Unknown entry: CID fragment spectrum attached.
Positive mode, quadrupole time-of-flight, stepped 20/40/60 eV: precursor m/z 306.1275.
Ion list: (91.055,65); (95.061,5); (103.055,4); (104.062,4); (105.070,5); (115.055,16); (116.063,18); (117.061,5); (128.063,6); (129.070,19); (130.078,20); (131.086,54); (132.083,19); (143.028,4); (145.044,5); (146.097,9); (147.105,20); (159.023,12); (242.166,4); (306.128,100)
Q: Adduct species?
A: [M+H]+
Q: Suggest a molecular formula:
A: C15H19N3O2S
Q: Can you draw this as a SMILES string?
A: CCn1cnc(S(=O)(=O)N2CCc3ccccc3C2C)c1
